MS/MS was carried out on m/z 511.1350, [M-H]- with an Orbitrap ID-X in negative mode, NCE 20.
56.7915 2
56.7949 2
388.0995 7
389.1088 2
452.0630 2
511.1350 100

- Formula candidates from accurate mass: C13H31Cl2N8O7P (-1.5 ppm), C20H28Cl2F6N2O2 (-1.8 ppm), C24H22F2N6O3S (-3.8 ppm); 261 CHNOPSFCl formulas within 5 ppm
- What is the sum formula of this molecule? C24H22F2N6O3S
- What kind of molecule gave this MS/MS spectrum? Organic oxygen compounds > Organooxygen compounds > Carbonyl compounds
- What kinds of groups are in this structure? ketone; aniline nitrogen; sulfonamide; benzene ring; pyridine; pyrimidine; aryl fluoride
- Elucidated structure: CCN(C)S(=O)(=O)Nc1ccc(F)c(C(=O)c2c[nH]c3ncc(-c4cnc(C5CC5)nc4)cc23)c1F
